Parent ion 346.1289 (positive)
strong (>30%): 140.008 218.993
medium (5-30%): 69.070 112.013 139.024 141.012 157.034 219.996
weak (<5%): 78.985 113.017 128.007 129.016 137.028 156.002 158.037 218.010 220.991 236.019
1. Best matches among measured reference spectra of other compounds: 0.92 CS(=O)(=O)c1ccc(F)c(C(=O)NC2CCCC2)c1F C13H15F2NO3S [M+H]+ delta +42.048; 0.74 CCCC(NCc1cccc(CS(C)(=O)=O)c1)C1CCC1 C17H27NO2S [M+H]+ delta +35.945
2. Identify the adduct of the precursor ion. [M+H]+
3. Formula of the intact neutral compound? C16H21F2NO3S
4. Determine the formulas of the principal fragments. 218.993 C8H5F2O3S+, 140.008 C7H2F2O+, 112.013 C6H2F2+
5. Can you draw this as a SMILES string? CS(=O)(=O)c1ccc(F)c(C(=O)NC2CCCCCCC2)c1F
6. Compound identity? N-cyclooctyl-2,6-difluoro-3-methanesulfonylbenzamide
7. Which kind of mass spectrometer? Bruker timsTOF Pro 2
8. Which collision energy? 60 eV
9. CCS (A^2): 182.1
